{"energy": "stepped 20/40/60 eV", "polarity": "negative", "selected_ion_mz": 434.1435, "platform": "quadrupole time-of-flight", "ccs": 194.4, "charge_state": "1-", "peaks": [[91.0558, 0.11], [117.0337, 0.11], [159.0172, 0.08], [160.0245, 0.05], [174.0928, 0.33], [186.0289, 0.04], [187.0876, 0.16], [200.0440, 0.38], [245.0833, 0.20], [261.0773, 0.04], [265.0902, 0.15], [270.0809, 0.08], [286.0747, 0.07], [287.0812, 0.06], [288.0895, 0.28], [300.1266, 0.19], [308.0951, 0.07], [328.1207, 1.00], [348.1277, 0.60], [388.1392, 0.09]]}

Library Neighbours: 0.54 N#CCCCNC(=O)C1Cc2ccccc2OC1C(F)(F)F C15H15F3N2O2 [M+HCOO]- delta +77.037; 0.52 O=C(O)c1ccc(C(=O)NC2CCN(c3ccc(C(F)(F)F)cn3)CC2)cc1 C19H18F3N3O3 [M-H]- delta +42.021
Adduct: [M+HCOO]-
Formula: C19H18F3N5O
Precursor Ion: C20H19F3N5O3-
Fragments: 328.1207 C19H14N5O-; 245.0833 C15H9N4-; 200.0440 C8H5F3N3-; 187.0876 C11H11N2O-; 174.0928 C11H12NO-
Smiles: O=C(NC1CC1)C(NCc1nnc2ccc(C(F)(F)F)cn12)c1ccccc1
Name: N-cyclopropyl-2-phenyl-2-({[6-(trifluoromethyl)-[1,2,4]triazolo[4,3-a]pyridin-3-yl]methyl}amino)acetamide
